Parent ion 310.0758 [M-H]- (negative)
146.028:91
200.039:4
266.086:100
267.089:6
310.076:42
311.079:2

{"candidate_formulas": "C8H16F3NO8 (+0.9 ppm), C14H17NO5S (+1.1 ppm), C17H14ClN3O (+1.7 ppm), C10H11ClFN9 (+6.7 ppm), C10H18F5NS2 (+9.6 ppm); 55 CHNOPSFCl formulas within 10 ppm", "formula": "C14H17NO5S", "fragments": "266.086 C13H16NO3S-, 200.039 C8H10NO3S-, 146.028 C5H8NO2S-", "rdbe": "7", "name": "3-[(cyclopent-2-en-1-yl)sulfamoyl]-5-(methoxymethyl)benzoic acid", "smiles": "COCc1cc(C(=O)O)cc(S(=O)(=O)NC2C=CCC2)c1", "instrument": "Bruker timsTOF Pro 2", "collision_energy": "20 eV", "ccs": "176.5"}
